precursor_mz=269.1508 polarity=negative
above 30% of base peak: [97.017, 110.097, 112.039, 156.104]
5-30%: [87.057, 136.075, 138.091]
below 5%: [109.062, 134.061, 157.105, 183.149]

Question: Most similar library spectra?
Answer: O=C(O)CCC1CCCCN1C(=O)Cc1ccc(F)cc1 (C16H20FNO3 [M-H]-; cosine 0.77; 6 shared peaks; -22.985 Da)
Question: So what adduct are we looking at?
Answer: [M-H]-
Question: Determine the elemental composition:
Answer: C13H22N2O4
Question: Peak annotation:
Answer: 112.039 C5H6NO2-, 110.097 C7H12N-, 97.017 C4H3NO2-
Question: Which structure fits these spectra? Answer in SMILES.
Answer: CC(=O)N(C)CC(=O)N1CCCCC1CCC(=O)O
Question: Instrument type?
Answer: Bruker timsTOF Pro 2
Question: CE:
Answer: 60 eV
Question: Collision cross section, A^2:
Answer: 167.3
